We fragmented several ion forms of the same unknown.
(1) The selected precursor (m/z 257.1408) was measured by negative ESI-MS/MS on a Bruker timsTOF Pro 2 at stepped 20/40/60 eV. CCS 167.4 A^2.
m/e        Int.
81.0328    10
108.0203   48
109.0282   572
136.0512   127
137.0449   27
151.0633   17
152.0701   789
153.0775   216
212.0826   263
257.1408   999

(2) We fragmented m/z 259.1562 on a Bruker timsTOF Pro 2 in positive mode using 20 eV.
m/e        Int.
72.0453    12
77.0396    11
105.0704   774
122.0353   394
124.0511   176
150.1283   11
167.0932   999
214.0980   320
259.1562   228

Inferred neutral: 258.1481 from 257.1408 as [M-H]-; 258.1489 from 259.1562 as [M+H]+
Identify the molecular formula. C14H18N4O
Annotated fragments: from the [M-H]- precursor, 212.0826 C12H10N3O-, 153.0775 C6H9N4O-, 152.0701 C6H8N4O-, 136.0512 C6H6N3O-, 109.0282 C4H3N3O-
Molecular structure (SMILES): Cc1ccccc1CNc1[nH]ncc1C(=O)N(C)C
